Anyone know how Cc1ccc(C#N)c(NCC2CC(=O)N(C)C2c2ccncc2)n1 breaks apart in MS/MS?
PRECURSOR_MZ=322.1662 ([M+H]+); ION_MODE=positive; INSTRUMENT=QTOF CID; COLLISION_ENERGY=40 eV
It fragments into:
Big peaks (above 30% of base peak): 130.0656 [C9H8N+]; 146.0716 [C8H8N3+]; 189.1024 [C11H13N2O+]; 80.0494 [C5H6N+]; 161.1078 [C10H13N2+]; 110.0603 [C6H8NO+]. Mid-size peaks (5-30%): 132.0813 [C9H10N+]; 158.0606 [C10H8NO+]; 117.0575 [C8H7N+]; 122.0840 [C7H10N2+]; 120.0811 [C8H10N+]; 118.0651 [C8H8N+]; 147.0919 [C9H11N2+]; 134.0717 [C7H8N3+]; 119.0631; 107.0608 [C6H7N2+]; 105.0450 [C6H5N2+]; 120.0682 [C7H8N2+]; 121.0761 [C7H9N2+]; 177.1028 [C10H13N2O+].
Collision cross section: 181.1
